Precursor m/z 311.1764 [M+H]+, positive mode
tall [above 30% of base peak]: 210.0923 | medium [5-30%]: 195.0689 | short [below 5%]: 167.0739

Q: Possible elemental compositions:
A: C19H22N2O2 (+3.2 ppm), C12H19FN8O (+8.2 ppm), C16H23F5 (-9.2 ppm), C9H26N8S2 (-9.9 ppm); 26 CHNOPSFCl formulas within 10 ppm
Q: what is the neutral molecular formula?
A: C19H22N2O2
Q: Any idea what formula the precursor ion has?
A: C19H23N2O2+
Q: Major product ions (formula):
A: 210.0923 C14H12NO+; 195.0689 C13H9NO+
Q: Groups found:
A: amide; alcohol; aniline nitrogen; benzene ring; pyrrolidine
Q: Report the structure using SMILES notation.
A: Cc1ccc(Nc2ccccc2C(=O)N2CCC(CO)C2)cc1
Q: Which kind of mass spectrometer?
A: Bruker timsTOF Pro 2
Q: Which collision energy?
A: 40 eV
Q: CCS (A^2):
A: 174.0
